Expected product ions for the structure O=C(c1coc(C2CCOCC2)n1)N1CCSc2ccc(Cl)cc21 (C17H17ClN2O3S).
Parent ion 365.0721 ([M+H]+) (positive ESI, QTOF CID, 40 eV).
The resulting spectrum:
mz: 79.0546 | rel: 5; mz: 82.0654 | rel: 4 | assignment: C5H8N+; mz: 85.0653 | rel: 4 | assignment: C5H9O+; mz: 94.0659 | rel: 27 | assignment: C6H8N+; mz: 96.0812 | rel: 17 | assignment: C6H10N+; mz: 106.0660 | rel: 15 | assignment: C7H8N+; mz: 107.0492 | rel: 4 | assignment: C7H7O+; mz: 122.0606 | rel: 22 | assignment: C7H8NO+
mz: 124.0394 | rel: 3 | assignment: C6H6NO2+; mz: 124.0763 | rel: 18 | assignment: C7H10NO+; mz: 134.0606 | rel: 19 | assignment: C8H8NO+; mz: 150.0555 | rel: 36 | assignment: C8H8NO2+; mz: 152.0711 | rel: 36 | assignment: C8H10NO2+; mz: 162.0553 | rel: 15 | assignment: C9H8NO2+; mz: 180.0660 | rel: 100 | assignment: C9H10NO3+; mz: 198.0765 | rel: 6
